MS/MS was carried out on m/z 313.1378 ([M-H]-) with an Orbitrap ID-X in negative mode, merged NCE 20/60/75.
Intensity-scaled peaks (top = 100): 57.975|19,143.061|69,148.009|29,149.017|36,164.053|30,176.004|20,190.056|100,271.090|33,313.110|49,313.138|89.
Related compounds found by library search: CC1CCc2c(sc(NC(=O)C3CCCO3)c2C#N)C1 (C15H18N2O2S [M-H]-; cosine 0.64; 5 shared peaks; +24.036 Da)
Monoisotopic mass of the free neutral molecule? 314.1453
What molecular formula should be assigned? C18H22N2OS
Exercise: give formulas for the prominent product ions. 271.090 C15H15N2OS-, 190.056 C10H10N2S-, 164.053 C9H10NS-, 149.017 C7H5N2S-, 148.009 C7H4N2S-
RDBE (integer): 9
Functional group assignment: amide; nitrile; thiophene
Top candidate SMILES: CC1CCc2c(sc(NC(=O)C3CC4CCC3C4)c2C#N)C1
